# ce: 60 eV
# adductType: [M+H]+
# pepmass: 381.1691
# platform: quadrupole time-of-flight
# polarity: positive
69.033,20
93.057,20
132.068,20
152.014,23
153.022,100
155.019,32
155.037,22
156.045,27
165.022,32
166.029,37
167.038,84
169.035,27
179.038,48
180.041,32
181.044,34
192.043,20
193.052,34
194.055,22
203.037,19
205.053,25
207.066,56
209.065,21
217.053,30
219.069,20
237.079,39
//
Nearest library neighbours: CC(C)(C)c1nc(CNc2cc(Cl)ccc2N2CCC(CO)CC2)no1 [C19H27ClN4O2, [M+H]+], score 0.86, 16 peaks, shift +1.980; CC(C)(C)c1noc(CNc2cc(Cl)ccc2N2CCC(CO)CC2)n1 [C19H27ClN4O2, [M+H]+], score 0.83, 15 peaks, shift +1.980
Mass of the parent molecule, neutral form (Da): 380.1615
Write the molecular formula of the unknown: C18H25ClN4O3
Annotated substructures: alcohol, methoxy, aniline nitrogen, benzene ring, piperidine, aryl chloride
What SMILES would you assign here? COC(C)c1noc(CNc2cc(Cl)ccc2N2CCC(CO)CC2)n1
